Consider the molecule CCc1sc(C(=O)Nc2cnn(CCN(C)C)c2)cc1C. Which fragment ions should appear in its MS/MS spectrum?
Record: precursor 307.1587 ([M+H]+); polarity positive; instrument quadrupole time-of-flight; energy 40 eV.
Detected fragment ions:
Mass	rel. int.
70.065	8
72.081	100
153.038	7
Ion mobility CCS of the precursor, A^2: 185.6
